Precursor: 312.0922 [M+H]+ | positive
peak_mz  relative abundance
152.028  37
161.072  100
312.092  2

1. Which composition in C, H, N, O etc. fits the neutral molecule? C15H13N5OS
2. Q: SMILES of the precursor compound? CC(Nc1ncnc2sccc12)c1ccc2[nH]c(=O)[nH]c2c1
3. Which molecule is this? 5-[1-({thieno[2,3-d]pyrimidin-4-yl}amino)ethyl]-2,3-dihydro-1H-1,3-benzodiazol-2-one
4. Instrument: Bruker timsTOF Pro 2
5. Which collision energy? 20 eV
6. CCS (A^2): 181.0
